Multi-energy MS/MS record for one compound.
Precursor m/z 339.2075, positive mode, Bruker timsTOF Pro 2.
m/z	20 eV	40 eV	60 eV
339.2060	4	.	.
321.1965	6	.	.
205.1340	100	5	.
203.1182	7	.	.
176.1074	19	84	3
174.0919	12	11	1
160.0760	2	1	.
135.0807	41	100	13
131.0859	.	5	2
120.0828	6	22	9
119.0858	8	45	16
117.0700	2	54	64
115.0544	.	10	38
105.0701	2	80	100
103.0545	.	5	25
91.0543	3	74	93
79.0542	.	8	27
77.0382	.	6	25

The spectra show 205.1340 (C12H17N2O+) as the strongest signal at low energy, with 105.0701 (C8H9+) taking its place at high energy.
Question: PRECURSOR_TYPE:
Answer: [M+H]+
Question: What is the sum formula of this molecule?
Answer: C21H26N2O2
Question: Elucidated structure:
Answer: CC(NCC1CC(=O)N(C)C1c1ccccc1)c1cccc(CO)c1
Question: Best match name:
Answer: (4S,5R)-4-[({1-[3-(hydroxymethyl)phenyl]ethyl}amino)methyl]-1-methyl-5-phenylpyrrolidin-2-one
